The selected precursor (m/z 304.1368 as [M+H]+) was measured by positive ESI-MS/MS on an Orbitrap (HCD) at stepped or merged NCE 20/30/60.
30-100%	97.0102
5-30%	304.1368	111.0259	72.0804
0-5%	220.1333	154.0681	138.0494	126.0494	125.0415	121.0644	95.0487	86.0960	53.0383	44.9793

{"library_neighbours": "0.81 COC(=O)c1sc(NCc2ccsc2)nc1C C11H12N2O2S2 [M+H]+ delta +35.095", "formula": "C17H21NO2S", "smiles": "CCCN(Cc1ccsc1)C(=O)C(C)Oc1ccccc1"}
